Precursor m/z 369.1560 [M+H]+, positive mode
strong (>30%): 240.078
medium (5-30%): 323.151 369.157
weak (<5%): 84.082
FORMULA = C19H20N4O4
PRECURSOR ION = C19H21N4O4+
DIAGNOSTIC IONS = 84.082 = tetrahydropyridinium (piperidine type)
SMILES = Cc1nccc(C(=O)Nc2cccc(C(=O)N3CCCCC3C(=O)O)c2)n1
INSTRUMENT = Bruker timsTOF Pro 2
COLLISION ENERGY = 20 eV
CCS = 193.3
